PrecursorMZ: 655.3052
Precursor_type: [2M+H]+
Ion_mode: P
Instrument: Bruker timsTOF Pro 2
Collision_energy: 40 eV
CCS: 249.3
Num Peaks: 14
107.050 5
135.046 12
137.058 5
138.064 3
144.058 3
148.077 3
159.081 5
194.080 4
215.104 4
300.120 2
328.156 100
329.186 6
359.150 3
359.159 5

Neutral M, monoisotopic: 327.1471. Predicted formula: C19H21NO4. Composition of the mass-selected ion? C38H43N2O8+. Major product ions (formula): 328.156 C19H22NO4+; 194.080 C10H12NO3+; 159.081 C11H11O+; 148.077 C9H10NO+; 137.058 C8H9O2+; 135.046 C8H7O2+; 107.050 C7H7O+. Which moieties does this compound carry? amide, alcohol, methoxy, benzene ring, pyrrolidine, furan. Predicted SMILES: COc1cccc(C2CC(O)CN2C(=O)c2ccoc2C2CC2)c1.
